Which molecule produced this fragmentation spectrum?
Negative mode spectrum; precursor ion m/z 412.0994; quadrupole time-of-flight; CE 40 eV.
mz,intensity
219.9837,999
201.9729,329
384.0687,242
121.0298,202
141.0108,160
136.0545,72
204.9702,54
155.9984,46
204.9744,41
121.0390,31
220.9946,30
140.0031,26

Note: [M-H]- assumed; M = 412.0994 + 1.0073 = 413.1067 Da.
formula_candidates=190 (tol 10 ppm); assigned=C19H24ClNO5S; error=+0.7 ppm; rdbe=8
My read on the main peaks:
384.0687 C17H19ClNO5S-, loss of ethylene (C2H4)
219.9837 C7H7ClNO3S-, loss of C12H16O2
204.9744 C7H6ClO3S-, loss of C12H17NO2
141.0108 C7H6ClO-, loss of C12H17NO4S
121.0298 C7H5O2-, loss of C12H18ClNO3S
Substructure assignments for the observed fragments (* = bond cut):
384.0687 *Oc1cc(C)c(Cl)cc1S(=O)(=O)NCCc1ccc(OC)c(OC)c1
219.9837 *NS(=O)(=O)c1cc(Cl)c(C)cc1O*
204.9744 *Oc1cc(C)c(Cl)cc1S(*)(=O)=O
141.0108 *Oc1cc(C)c(Cl)cc1*
Output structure CCOc1cc(C)c(Cl)cc1S(=O)(=O)NCCc1ccc(OC)c(OC)c1, formula C19H24ClNO5S.
